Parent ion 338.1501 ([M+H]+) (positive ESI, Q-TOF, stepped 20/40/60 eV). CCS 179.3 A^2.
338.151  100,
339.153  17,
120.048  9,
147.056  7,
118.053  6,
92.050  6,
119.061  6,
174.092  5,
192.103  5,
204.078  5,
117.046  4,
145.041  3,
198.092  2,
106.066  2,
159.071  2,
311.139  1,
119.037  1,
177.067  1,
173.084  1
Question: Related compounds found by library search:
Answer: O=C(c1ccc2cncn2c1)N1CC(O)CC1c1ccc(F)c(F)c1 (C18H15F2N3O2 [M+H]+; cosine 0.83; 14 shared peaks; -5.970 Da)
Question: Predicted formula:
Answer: C19H19N3O3
Question: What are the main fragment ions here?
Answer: 204.078 C10H10N3O2+; 192.103 C11H14NO2+; 174.092 C11H12NO+; 147.056 C8H7N2O+; 145.041 C8H5N2O+; 119.061 C7H7N2+; 118.053 C7H6N2+; 117.046 C7H5N2+
Question: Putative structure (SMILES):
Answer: COc1cccc(C2CC(O)CN2C(=O)c2ccc3cncn3c2)c1
